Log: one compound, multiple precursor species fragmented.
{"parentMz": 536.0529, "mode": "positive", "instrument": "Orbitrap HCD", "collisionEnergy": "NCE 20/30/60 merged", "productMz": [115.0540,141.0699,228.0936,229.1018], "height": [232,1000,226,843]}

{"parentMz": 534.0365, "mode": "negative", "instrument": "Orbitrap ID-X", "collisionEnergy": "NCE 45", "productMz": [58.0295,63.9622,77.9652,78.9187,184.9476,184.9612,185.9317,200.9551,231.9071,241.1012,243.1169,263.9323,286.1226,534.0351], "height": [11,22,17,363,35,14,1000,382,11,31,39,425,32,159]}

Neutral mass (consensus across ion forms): 535.0456 from 536.0529 as [M+H]+; 535.0438 from 534.0365 as [M-H]-
formula	C27H22BrNO4S
fragments	from the [M+H]+ precursor, 141.0699 C11H9+, 115.0540 C9H7+
class	Phenylpropanoids and polyketides > Cinnamic acids and derivatives
smiles	COc1ccc(Br)cc1S(=O)(=O)NC(=O)C=Cc1ccccc1Cc1ccc2ccccc2c1
